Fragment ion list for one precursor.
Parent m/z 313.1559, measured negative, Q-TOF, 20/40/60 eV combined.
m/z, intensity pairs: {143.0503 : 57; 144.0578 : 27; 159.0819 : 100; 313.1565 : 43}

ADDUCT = [M-H]-
NEUTRAL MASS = 314.1630
PRECURSOR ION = C18H21N2O3-
FORMULA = C18H22N2O3
RDBE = 9
GROUPS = amide; lactam; benzene ring; furan
SMILES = CC(C)c1ccc2occ(C(=O)NC3CCC(=O)N(C)C3)c2c1
